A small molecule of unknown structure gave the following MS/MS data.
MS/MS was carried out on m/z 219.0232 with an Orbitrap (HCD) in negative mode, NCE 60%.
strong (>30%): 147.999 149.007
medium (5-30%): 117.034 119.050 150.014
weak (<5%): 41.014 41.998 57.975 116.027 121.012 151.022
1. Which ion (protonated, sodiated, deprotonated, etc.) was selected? [M-H]-
2. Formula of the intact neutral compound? C10H8N2O2S
3. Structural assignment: c1cc(C=C2SC(N)=NC2=O)ccc1O
